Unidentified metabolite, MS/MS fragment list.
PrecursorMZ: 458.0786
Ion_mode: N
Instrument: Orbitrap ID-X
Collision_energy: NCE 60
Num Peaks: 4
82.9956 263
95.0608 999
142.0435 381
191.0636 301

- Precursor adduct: [M+Cl]-
- Neutral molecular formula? C19H22FN3O3S2
- What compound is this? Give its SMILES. O=S(=O)(NCC(c1ccsc1)n1nc(C)cc1C)c1ccc(OCC)c(F)c1
